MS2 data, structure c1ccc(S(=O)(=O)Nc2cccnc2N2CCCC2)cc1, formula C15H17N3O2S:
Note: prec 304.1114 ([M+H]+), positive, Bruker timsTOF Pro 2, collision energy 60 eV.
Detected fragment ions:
peak_mz	intensity	Annotation
134.072	22	C7H8N3+
121.077	19	C7H9N2+
120.057	100	C6H6N3+
119.062	17	C7H7N2+
108.069	16	C6H8N2+
103.030	3	C6H3N2+
94.054	6	C5H6N2+
93.046	5	C5H5N2+
Ion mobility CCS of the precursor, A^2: 165.6
